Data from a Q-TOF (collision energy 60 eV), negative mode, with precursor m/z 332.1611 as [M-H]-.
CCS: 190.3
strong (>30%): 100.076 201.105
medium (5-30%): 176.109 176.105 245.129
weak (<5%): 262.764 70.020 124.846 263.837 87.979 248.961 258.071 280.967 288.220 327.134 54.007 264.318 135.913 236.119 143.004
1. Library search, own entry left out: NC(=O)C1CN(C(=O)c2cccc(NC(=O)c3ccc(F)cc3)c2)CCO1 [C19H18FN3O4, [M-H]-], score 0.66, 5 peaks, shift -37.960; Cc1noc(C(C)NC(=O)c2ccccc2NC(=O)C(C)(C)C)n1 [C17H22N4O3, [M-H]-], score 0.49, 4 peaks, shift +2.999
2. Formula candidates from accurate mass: C15H25F2N3OS (-0.8 ppm), C17H23N3O4 (-1.4 ppm), C18H24FN3S (+2.6 ppm), C10H23N9O2S (-3.5 ppm); 33 CHNOPSFCl formulas within 10 ppm
3. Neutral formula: C17H23N3O4
4. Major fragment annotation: 245.129 C14H17N2O2-, 176.109 C11H14NO-, 100.076 C5H10NO-
5. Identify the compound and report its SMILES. CC(C)(C)C(=O)Nc1cccc(C(=O)N2CCOC(C(N)=O)C2)c1
